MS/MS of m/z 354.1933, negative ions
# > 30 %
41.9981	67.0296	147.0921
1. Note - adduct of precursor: [M-H]-
2. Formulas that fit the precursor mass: C19H33NOS2 (+0.6 ppm), C19H25N5O2 (-0.7 ppm), C14H26ClN9 (+1.7 ppm); 16 CHNOPSFCl formulas within 5 ppm
3. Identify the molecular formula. C19H25N5O2
4. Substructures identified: amide; alcohol; pyrazole; pyrimidine
5. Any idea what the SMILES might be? Cc1nc(C2CC2)nc(C)c1C(=O)NC1CC(Cn2cccn2)CC1O
6. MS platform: Orbitrap ID-X
7. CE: 45% (normalized)
